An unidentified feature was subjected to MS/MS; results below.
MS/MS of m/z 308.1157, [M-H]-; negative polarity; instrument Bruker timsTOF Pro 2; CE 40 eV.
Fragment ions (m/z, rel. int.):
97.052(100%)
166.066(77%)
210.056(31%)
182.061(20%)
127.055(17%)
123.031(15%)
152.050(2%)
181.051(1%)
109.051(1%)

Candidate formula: C16H15N5O2. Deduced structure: Cc1nc(NC(=O)CNC(=O)c2ccc3ccccc3c2)n[nH]1. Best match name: N-(5-methyl-1H-1,2,4-triazol-3-yl)-2-[(naphthalen-2-yl)formamido]acetamide.
